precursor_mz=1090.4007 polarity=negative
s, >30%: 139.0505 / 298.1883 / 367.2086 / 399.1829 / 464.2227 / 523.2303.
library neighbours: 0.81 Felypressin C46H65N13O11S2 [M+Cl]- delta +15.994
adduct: [M+Cl]-
formula: C46H65N13O12S2
groups: amide; lactam; phenol; primary amine; benzene ring; pyrrolidine
name: Lypressin
smiles: NCCCCC(NC(=O)C1CCCN1C(=O)C1CSSCC(N)C(=O)NC(Cc2ccc(O)cc2)C(=O)NC(Cc2ccccc2)C(=O)NC(CCC(N)=O)C(=O)NC(CC(N)=O)C(=O)N1)C(=O)NCC(N)=O
instrument: Orbitrap ID-X
collision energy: 30% (normalized)
